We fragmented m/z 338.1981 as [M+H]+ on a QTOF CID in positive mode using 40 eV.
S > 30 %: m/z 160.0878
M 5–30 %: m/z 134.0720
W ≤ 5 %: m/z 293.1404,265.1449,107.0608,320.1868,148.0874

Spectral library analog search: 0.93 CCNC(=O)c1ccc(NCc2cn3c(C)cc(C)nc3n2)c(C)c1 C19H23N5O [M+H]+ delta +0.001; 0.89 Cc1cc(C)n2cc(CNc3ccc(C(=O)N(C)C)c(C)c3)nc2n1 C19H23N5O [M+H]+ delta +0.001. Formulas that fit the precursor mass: C19H23N5O (+1.7 ppm), C15H29ClFN3O2 (-7.1 ppm), C13H28ClN5O3 (+8.2 ppm); 23 CHNOPSFCl formulas within 10 ppm. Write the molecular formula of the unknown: C19H23N5O. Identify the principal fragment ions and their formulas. 293.1404 C17H17N4O+, 265.1449 C16H17N4+, 160.0878 C9H10N3+, 134.0720 C7H8N3+. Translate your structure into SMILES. Cc1cc(C)n2cc(CNc3ccccc3CC(=O)N(C)C)nc2n1.
